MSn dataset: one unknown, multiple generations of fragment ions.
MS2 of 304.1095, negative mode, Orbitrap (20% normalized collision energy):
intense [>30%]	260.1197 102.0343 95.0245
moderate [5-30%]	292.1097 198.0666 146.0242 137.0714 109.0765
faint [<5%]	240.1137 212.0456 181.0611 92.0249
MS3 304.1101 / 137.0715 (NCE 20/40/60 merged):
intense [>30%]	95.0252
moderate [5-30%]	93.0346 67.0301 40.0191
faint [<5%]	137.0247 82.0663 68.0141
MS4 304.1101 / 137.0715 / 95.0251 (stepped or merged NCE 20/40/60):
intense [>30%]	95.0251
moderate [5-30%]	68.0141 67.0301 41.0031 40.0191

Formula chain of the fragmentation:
C15H15FN3O3-, minus C8H6FNO2 gives C7H9N2O-, minus C3H6 gives C4H3N2O-
Q: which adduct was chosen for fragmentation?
[M-H]-
Provide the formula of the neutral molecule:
C15H16FN3O3
Inferred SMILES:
CC(C)n1ccc(C(=O)NC(C(=O)O)c2ccccc2F)n1
